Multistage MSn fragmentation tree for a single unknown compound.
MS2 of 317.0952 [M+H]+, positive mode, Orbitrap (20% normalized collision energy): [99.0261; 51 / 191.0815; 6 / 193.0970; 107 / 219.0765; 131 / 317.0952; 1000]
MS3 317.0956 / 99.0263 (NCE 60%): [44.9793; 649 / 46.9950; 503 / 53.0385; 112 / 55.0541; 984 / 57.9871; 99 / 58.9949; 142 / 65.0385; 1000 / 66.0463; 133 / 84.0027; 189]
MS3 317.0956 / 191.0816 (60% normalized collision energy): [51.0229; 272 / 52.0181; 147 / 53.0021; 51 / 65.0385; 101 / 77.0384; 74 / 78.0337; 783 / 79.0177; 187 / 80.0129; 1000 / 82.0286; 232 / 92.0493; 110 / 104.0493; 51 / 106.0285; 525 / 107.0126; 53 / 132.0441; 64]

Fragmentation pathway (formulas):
C16H17N2O3S+, minus C11H10N2O3 gives C5H7S+
C16H17N2O3S+, minus C6H6OS gives C10H11N2O2+
{"formula": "C16H16N2O3S", "smiles": "CN1CCOc2ccc(NC(=O)Cc3cccs3)cc2C1=O"}
